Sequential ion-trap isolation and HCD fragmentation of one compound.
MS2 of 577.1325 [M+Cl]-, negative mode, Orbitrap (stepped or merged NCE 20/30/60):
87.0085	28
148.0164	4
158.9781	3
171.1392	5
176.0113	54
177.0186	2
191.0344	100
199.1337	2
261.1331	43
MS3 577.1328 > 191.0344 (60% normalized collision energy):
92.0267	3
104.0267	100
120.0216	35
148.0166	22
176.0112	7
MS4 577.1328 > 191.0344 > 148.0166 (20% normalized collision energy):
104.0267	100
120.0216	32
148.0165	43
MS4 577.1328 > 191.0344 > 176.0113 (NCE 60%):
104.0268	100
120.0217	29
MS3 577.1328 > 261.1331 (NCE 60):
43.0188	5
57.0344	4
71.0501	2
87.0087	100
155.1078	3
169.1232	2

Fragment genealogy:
C24H30ClO14- -(C14H23ClO10)-> C10H7O4- -(C2H3O)-> C8H4O3-
C24H30ClO14- -(C14H23ClO10)-> C10H7O4- -(CH3)-> C9H4O4-
C24H30ClO14- -(C12H9ClO8)-> C12H21O6-
What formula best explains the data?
C24H30O14
Structure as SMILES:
COc1cc2ccc(=O)oc2cc1OC1OC(COC2OC(C)C(O)C(O)C2O)C(O)C(OC(C)=O)C1O
